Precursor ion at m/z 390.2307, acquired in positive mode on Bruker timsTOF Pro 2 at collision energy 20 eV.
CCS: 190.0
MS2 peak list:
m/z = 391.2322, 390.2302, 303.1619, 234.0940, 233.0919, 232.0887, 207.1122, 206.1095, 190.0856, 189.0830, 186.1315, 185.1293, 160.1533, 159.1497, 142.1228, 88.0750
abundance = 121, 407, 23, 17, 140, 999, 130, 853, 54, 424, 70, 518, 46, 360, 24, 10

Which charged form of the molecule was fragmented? [M+H]+
Which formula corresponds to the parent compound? C20H28FN5O2
functional_groups: tertiary amine; urea; benzene ring; morpholine; imidazole; aryl fluoride
What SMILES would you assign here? Cn1ccnc1C(NC(=O)NCC(C)(C)N1CCOCC1)c1ccccc1F
